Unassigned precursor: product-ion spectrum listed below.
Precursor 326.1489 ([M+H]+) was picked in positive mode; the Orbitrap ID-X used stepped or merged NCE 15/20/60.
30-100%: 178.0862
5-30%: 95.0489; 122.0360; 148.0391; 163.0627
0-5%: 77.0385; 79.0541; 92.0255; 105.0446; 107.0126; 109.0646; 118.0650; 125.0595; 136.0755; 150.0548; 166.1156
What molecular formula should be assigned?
C18H19N3O3
Molecular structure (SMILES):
COc1ccc(C(C)=Nn2c(C)cc(C)c(C#N)c2=O)c(OC)c1
Can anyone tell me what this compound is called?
1-{[(1E)-1-(2,4-dimethoxyphenyl)ethylidene]amino}-4,6-dimethyl-2-oxo-1,2-dihydropyridine-3-carbonitrile
